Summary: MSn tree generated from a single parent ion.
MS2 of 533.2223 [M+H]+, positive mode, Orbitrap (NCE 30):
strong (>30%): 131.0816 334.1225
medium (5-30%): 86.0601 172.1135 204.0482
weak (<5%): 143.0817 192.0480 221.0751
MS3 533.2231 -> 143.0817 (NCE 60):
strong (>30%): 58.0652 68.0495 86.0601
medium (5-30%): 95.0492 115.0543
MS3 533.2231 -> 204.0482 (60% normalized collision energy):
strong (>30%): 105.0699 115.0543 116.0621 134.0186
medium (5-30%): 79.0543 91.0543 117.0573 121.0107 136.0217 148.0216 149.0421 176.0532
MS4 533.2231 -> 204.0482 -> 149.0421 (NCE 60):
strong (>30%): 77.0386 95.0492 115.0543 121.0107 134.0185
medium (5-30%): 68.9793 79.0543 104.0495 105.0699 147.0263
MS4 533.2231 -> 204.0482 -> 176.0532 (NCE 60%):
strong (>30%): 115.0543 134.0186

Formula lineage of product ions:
C26H34FN4O5S+ -(C20H23FN2O3S)-> C6H11N2O2+
C26H34FN4O5S+ -(C15H24FN3O4)-> C11H10NOS+ -(C2HNO)-> C9H9S+
C26H34FN4O5S+ -(C15H24FN3O4)-> C11H10NOS+ -(CO)-> C10H10NS+
1. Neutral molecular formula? C26H33FN4O5S
2. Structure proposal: Cc1ncsc1-c1ccc(CNC(=O)C2CC(O)CN2C(=O)C(NC(=O)C2(F)CC2)C(C)(C)C)c(O)c1
